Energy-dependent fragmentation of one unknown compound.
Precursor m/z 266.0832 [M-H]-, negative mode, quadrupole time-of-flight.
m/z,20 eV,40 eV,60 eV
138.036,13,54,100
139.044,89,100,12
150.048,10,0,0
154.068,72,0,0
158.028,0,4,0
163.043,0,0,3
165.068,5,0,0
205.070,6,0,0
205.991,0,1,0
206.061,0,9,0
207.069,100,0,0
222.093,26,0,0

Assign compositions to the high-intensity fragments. 222.093 C12H13FNO2-, 154.068 C8H9FNO-, 139.044 C7H6FNO-, 138.036 C7H5FNO-
Molecular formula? C13H14FNO4
Structure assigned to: 1-[(3-fluoro-4-methoxyphenyl)(methyl)carbamoyl]cyclopropane-1-carboxylic acid
Top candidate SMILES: C1(C(=O)O)(C(=O)N(C)c2ccc(OC)c(F)c2)CC1
